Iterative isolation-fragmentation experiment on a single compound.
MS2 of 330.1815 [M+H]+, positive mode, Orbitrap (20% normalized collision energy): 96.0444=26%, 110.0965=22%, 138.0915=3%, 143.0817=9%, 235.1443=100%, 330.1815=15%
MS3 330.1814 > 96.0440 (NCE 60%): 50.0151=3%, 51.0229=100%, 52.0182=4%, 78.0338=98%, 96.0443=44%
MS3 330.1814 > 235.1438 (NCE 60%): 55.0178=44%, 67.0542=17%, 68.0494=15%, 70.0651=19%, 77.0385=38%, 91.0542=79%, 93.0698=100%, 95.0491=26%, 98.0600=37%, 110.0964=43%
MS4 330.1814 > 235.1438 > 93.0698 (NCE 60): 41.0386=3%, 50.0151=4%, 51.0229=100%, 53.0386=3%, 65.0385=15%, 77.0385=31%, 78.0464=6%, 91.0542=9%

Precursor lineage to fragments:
C18H24N3O3+ -(C13H18N2O2)-> C5H6NO+
C18H24N3O3+ -(C5H5NO)-> C13H19N2O2+ -(C6H10N2O2)-> C7H9+
- Determine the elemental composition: C18H23N3O3
- What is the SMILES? O=C1CCC(C(=O)N2C3CCC2CC(Oc2ccccn2)C3)CN1
